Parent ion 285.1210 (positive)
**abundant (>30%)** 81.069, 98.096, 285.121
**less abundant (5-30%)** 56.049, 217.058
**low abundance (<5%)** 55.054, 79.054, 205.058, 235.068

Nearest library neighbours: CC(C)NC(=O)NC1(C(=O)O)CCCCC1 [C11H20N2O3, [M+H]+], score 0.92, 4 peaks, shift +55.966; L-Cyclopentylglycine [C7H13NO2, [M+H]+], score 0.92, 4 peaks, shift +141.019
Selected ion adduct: [M+H-H2O]+
What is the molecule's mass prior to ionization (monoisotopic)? 302.1242
Possible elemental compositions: C9H23N2O7P (0.0 ppm), C14H17F3N2O2 (+0.3 ppm), C11H24ClFN2O2S (+3.9 ppm), C10H24FN2O3PS (+4.5 ppm); 19 CHNOPSFCl formulas within 5 ppm
Neutral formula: C14H17F3N2O2
Interpreted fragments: 217.058 C9H8F3N2O+; 205.058 C8H8F3N2O+; 98.096 C6H12N+; 81.069 C6H9+; 79.054 C6H7+; 56.049 C3H6N+
Which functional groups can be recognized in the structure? alcohol, urea, benzene ring, trifluoromethyl
Proposed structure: O=C(NCCC(O)C1CC1)Nc1cccc(C(F)(F)F)c1
Instrument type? Orbitrap ID-X
Energy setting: NCE 20
